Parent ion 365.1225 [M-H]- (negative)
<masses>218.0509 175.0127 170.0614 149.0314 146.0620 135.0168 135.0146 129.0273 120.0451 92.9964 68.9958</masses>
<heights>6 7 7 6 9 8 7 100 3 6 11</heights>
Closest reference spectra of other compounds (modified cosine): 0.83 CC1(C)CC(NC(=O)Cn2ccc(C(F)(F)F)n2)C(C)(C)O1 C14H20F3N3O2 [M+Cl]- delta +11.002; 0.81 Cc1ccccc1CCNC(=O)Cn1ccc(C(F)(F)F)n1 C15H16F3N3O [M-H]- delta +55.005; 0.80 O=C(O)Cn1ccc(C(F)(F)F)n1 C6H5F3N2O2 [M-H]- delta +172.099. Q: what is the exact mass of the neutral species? 366.1304. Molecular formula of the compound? C17H17F3N4O2. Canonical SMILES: O=C(Cn1ccc(C(F)(F)F)n1)N1CCN(C(=O)c2ccccc2)CC1. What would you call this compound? 1-(4-benzoylpiperazin-1-yl)-2-[3-(trifluoromethyl)-1H-pyrazol-1-yl]ethan-1-one. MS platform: Bruker timsTOF Pro 2. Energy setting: 60 eV. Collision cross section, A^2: 189.9.
